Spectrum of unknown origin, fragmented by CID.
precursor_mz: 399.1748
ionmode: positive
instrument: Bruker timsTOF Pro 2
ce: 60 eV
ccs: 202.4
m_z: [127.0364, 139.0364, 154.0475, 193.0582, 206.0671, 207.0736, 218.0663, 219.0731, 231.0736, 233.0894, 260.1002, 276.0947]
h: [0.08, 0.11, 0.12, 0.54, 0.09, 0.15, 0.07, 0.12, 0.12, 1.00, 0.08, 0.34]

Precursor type [M+H]+; M(neutral) = 399.1748 - 1.0073 = 398.1675 Da.
Searched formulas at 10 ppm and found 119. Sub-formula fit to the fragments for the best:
C15H26N8OS2 +1.1 ppm, 100%
C12H27FN8O2S2 -1.8 ppm, 100%
C20H20F2N6O +2.2 ppm, 100%
C13H31N6O2PS2 -3.1 ppm, 100%
C14H22N8O6 +3.2 ppm, 100%
Although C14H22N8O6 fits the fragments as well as C20H20F2N6O does, the formula is C20H20F2N6O (+2.2 ppm, RDBE 13).
Assigned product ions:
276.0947 C14H12F2N3O+, loss of C6H9N3
260.1002 C14H12F2N3+, loss of C6H9N3O
233.0894 C13H11F2N2+, loss of C7H10N4O
231.0736 C13H9F2N2+, loss of C7H12N4O
219.0731 C12H9F2N2+, loss of C8H12N4O
218.0663 C12H8F2N2+, loss of C8H13N4O
207.0736 C11H9F2N2+, loss of C9H12N4O
206.0671 C11H8F2N2+, loss of C9H13N4O
193.0582 C10H7F2N2+, loss of C10H14N4O
Possible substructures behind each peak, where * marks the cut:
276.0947 *C(=O)NC1CCc2nc(-c3ccc(F)cc3F)cn2C1
233.0894 *C1CCc2nc(-c3ccc(F)cc3F)cn2C1
231.0736 *C1CCc2nc(-c3ccc(F)cc3F)cn2C1
219.0731 *CCc1nc(-c2ccc(F)cc2F)cn1C*
Output: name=1-cyclobutyl-N-[2-(2,4-difluorophenyl)-5H,6H,7H,8H-imidazo[1,2-a]pyridin-6-yl]-1H-1,2,3-triazole-4-carboxamide; formula=C20H20F2N6O; smiles=O=C(NC1CCc2nc(-c3ccc(F)cc3F)cn2C1)c1cn(C2CCC2)nn1
